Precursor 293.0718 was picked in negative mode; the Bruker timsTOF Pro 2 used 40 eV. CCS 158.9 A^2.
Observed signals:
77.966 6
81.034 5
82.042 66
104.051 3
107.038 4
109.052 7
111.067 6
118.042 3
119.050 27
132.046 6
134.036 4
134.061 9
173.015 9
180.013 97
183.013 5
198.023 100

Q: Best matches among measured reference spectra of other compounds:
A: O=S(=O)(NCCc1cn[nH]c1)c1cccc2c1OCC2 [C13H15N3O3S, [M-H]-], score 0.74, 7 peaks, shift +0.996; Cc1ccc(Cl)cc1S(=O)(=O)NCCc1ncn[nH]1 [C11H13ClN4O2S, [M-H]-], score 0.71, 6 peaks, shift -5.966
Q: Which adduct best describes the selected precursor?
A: [M-H]-
Q: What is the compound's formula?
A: C12H14N4O3S
Q: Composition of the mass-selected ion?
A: C12H13N4O3S-
Q: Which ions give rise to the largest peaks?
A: 198.023 C8H8NO3S-; 180.013 C8H6NO2S-; 173.015 C4H5N4O2S-; 119.050 C8H7O-; 82.042 C3H4N3-
Q: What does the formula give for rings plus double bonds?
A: 8
Q: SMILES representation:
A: O=S(=O)(NCCc1ncn[nH]1)c1cccc2c1OCC2
